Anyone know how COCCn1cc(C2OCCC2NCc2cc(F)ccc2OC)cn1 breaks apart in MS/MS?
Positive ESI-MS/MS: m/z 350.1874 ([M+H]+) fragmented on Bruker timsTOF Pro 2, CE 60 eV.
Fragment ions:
109.045 100 C7H6F+
83.029 20 C5H4F+
139.056 5 C8H8FO+
111.061 4 C7H8F+
89.039 2 C7H5+
142.047 2
Collision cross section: 184.0
